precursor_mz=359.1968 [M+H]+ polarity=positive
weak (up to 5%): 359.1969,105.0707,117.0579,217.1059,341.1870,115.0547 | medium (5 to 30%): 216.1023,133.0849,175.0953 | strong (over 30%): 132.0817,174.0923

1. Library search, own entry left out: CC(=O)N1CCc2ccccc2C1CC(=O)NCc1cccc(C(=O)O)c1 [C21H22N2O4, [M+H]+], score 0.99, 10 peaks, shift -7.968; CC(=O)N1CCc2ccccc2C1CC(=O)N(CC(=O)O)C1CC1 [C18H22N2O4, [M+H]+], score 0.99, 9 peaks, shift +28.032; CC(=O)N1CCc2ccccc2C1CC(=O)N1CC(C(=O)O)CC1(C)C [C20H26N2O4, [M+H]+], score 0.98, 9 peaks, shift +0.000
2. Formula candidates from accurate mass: C20H26N2O4 (+0.7 ppm), C10H25ClF2N10 (-7.0 ppm), C13H31N2O7P (+7.4 ppm), C23H28ClF (+8.8 ppm), C13H26ClF3N6 (+10.0 ppm); 53 CHNOPSFCl formulas within 10 ppm
3. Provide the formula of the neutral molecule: C20H26N2O4
4. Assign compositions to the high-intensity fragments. 216.1023 C13H14NO2+; 174.0923 C11H12NO+; 132.0817 C9H10N+
5. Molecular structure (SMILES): CC(=O)N1CCc2ccccc2C1CC(=O)NC1(C(=O)O)CCCCC1
6. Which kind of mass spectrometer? Bruker timsTOF Pro 2
7. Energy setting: stepped 20/40/60 eV
8. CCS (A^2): 185.6
